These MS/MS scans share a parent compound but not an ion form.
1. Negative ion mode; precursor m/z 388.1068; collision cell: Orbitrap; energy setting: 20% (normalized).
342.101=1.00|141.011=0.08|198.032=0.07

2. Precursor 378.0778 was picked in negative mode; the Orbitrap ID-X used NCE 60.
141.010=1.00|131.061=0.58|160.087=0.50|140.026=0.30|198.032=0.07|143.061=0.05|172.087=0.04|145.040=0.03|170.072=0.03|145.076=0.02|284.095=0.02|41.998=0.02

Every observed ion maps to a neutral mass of 343.1086 from 388.1068 as [M+HCOO]-, 343.1084 from 378.0778 as [M+Cl]-.
FORMULA	C18H18ClN3O2
FRAGMENTS	from the [M+Cl]- precursor, 160.087 C9H10N3-, 143.061 C9H7N2-, 141.010 C7H6ClO-, 140.026 C7H7ClN-, 131.061 C8H7N2-
SMILES	Cc1cc(Cl)ccc1OCC(=O)NCCc1nc2ccccc2[nH]1
NAME	N-[2-(1H-benzimidazol-2-yl)ethyl]-2-(4-chloro-2-methylphenoxy)acetamide
